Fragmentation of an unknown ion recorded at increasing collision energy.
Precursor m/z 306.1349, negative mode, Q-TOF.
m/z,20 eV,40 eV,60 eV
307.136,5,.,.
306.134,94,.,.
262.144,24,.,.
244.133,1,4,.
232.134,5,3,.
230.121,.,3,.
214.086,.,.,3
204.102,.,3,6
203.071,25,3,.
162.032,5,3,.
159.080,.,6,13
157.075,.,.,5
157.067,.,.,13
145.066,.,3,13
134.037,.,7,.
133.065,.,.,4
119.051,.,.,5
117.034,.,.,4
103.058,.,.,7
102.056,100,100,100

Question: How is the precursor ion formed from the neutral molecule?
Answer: [M-H]-
Question: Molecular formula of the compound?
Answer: C16H21NO5
Question: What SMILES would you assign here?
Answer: CCN(CC(=O)O)C(=O)CCc1ccc2c(c1)OCCCO2
Question: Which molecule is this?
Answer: 2-[3-(3,4-dihydro-2H-1,5-benzodioxepin-7-yl)-N-ethylpropanamido]acetic acid
